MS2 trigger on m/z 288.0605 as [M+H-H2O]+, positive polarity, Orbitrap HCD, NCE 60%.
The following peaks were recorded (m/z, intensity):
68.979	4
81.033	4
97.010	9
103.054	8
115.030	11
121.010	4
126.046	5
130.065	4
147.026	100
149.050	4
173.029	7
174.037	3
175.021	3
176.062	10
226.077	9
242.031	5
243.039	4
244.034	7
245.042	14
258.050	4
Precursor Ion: C14H11FN3OS+
Fragments: 258.050 C13H9FN3S+, 176.062 C9H7FN3+, 175.021 C10H7OS+, 173.029 C10H7NS+, 147.026 C9H7S+, 126.046 C5H5FN3+, 97.010 C5H5S+, 81.033 C5H5O+
Formula: C14H12FN3O2S
Groups: alcohol; furan; thiophene; pyrimidine; aryl fluoride
Smiles: OC(CNc1ncc(F)cn1)(c1ccoc1)c1cccs1
